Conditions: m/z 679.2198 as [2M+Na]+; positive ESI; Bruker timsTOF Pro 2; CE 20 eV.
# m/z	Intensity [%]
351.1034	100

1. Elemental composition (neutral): C14H15F3N4O2
